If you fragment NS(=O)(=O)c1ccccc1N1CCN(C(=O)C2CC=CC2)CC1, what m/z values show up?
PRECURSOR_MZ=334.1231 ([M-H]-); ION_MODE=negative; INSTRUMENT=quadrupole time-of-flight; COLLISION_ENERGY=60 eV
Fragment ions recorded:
{77.9660, 9} "NO2S-", {78.9739, 12} "HNO2S-", {79.9815, 4} "H2NO2S-", {92.0513, 100} "C6H6N-", {107.0377, 7} "C6H5NO-", {116.0507, 5} "C8H6N-", {117.0458, 18}, {118.0658, 8} "C8H8N-", {130.0535, 2} "C8H6N2-", {131.0613, 10} "C8H7N2-", {133.0761, 6} "C8H9N2-", {134.0069, 6} "C7H4NS-", {135.0936, 6} "C8H11N2-", {156.0124, 41} "C6H6NO2S-", {171.0238, 5}, {181.0083, 2} "C7H5N2O2S-", {197.0407, 2}
CCS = 180.5
